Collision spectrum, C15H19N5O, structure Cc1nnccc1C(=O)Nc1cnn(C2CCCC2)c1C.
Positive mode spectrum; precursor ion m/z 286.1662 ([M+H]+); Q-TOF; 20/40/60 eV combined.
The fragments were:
93.0453 (4%) / 94.0531 (6%) / 95.0607 (8%) / 96.0559 (2%) / 98.0717 (3%) / 121.0402 (9%) / 124.0511 (9%) / 201.0777 (2%) / 218.1044 (40%) / 286.1667 (100%)
